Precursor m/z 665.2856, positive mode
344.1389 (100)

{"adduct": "[2M+Na]+", "neutral_mass": "321.1477", "formula": "C19H19N3O2", "instrument": "Bruker timsTOF Pro 2", "collision_energy": "20/40/60 eV combined", "ccs": "251.6"}
